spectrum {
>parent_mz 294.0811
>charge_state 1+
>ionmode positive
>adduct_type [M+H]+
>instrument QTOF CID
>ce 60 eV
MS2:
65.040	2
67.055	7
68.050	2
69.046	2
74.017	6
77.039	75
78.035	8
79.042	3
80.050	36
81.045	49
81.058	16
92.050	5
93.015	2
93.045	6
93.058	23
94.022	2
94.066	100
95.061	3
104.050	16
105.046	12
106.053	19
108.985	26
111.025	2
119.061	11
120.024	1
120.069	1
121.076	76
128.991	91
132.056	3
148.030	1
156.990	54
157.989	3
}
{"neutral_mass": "293.0731", "precursor_ion": "C14H14ClFN3O+", "fragments": "132.056 C7H6N3+; 128.991 C6H3ClF+; 121.076 C7H9N2+; 106.053 C6H6N2+; 81.058 C5H7N+; 79.042 C5H5N+", "formula": "C14H13ClFN3O", "rdbe": "9", "groups": "amide; benzene ring; pyrazole; aryl fluoride; aryl chloride", "smiles": "O=C(NC1CCc2[nH]ncc2C1)c1cc(F)ccc1Cl", "name": "2-chloro-5-fluoro-N-(4,5,6,7-tetrahydro-1H-indazol-5-yl)benzamide"}
